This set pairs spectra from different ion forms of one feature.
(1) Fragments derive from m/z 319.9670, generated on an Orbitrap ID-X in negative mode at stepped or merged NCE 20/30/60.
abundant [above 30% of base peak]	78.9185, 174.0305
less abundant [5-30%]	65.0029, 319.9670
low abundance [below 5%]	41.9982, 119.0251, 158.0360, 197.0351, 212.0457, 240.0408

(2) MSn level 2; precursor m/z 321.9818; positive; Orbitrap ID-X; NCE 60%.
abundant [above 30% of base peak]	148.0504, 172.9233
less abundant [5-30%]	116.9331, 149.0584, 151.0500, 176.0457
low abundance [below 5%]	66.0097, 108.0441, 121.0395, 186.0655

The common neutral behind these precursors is 320.9743 from 319.9670 as [M-H]-, 320.9745 from 321.9818 as [M+H]+.
- What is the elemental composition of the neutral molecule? C12H8BrN3O3
- Fragmentation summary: from the [M-H]- precursor, 240.0408 C12H6N3O3-; 174.0305 C8H4N3O2-; 78.9185 Br-; 65.0029 C4HO-; 41.9982 CNO-
- Any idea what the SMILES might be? O=C(Nc1ccc2[nH]c(=O)[nH]c2c1)c1ccc(Br)o1
